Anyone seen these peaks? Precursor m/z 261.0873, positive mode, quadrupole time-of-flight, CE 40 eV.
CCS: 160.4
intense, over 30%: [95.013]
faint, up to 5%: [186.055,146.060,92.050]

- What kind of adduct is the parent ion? [M+H]+
- Formulas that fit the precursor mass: C13H18ClFS (-0.6 ppm), C13H12N2O4 (+1.2 ppm), C8H15F3N2O2S (-2.3 ppm), C11H9FN6O (-8.3 ppm); 28 CHNOPSFCl formulas within 10 ppm
- Formula: C13H12N2O4
- Precursor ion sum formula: C13H13N2O4+
- Groups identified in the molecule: amide; benzene ring; furan
- Structure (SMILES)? NC(=O)COc1ccc(NC(=O)c2ccoc2)cc1
